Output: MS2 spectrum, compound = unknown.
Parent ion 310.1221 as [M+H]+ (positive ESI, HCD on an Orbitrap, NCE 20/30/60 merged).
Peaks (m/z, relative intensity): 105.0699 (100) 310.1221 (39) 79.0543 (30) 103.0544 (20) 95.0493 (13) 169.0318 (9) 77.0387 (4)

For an [M+H]+ ion, the uncharged species has mass 310.1221 - 1.0073 = 309.1148 Da.
Formula: C14H19N3O3S, +0.4 ppm, RDBE 7 (one of 19 candidates at 5 ppm).
Interpretation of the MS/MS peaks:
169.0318 C8H9O2S+, loss of C6H11N3O
105.0699 C8H9+, loss of C6H11N3O3S
103.0544 C8H7+, loss of C6H13N3O3S
79.0543 C6H7+, loss of C8H13N3O3S
77.0387 C6H5+, loss of C8H15N3O3S; phenyl
Product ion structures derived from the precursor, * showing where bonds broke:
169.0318 *S(=O)(=O)c1ccccc1CC
105.0699 *c1ccccc1CC
103.0544 *c1ccccc1CC
79.0543 *c1ccccc1*
Result: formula C14H19N3O3S, SMILES CCc1ccccc1S(=O)(=O)Nc1nnc(C(C)(C)C)o1
